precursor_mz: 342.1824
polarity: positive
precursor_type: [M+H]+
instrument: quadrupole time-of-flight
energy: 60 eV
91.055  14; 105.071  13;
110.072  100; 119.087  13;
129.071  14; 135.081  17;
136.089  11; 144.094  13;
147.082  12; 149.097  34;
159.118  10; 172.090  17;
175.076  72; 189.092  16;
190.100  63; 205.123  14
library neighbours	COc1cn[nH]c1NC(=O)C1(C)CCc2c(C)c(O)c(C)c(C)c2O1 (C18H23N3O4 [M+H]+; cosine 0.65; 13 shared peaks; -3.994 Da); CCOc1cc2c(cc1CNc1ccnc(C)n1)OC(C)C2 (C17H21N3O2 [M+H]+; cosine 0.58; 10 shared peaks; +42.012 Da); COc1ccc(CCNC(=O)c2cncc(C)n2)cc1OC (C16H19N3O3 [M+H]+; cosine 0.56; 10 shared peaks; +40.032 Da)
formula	C19H23N3O3
fragments	205.123 C13H17O2+, 190.100 C10H12N3O+, 189.092 C12H13O2+, 175.076 C11H11O2+, 172.090 C10H10N3+, 149.097 C10H13O+, 135.081 C9H11O+, 110.072 C5H8N3+
groups	amide; phenol; benzene ring; pyrazole
name	2,5,7,8-tetramethyl-2-{1H,2H,3H-pyrazolo[1,5-a]imidazole-1-carbonyl}-3,4-dihydro-2H-1-benzopyran-6-ol
smiles	Cc1c(C)c2c(c(C)c1O)CCC(C)(C(=O)N1CCn3nccc31)O2
